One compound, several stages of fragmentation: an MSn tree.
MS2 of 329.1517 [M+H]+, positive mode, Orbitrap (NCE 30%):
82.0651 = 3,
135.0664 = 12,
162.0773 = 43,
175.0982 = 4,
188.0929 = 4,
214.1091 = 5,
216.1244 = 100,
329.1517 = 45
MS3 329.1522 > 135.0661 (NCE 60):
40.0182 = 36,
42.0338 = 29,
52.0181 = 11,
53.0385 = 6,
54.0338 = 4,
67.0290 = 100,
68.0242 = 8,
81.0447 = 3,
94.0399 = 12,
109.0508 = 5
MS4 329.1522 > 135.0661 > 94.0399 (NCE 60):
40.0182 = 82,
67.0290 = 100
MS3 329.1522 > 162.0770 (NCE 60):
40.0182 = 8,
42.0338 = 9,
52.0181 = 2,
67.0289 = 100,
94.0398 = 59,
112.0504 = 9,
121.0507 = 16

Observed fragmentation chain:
C16H18FN6O+ -(C10H11FN2O)-> C6H7N4+ -(C2H3N)-> C4H4N3+
C16H18FN6O+ -(C9H10FNO)-> C7H8N5+
- What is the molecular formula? C16H17FN6O
- Molecular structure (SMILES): Cc1nnc2c(N3CCC(COc4ccc(F)cn4)C3)nccn12
- Compound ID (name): 5-fluoro-2-[(1-{3-methyl-[1,2,4]triazolo[4,3-a]pyrazin-8-yl}pyrrolidin-3-yl)methoxy]pyridine
